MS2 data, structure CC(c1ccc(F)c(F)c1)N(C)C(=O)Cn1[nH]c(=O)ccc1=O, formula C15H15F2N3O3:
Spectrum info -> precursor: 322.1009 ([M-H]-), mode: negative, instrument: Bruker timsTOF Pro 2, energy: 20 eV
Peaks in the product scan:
strong (>30%): 110.0112 [C4H2N2O2-]
medium (5-30%): 96.0073 [C4H2NO2-] 113.0223 [C6H3F2-]
Ion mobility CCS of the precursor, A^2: 171.9
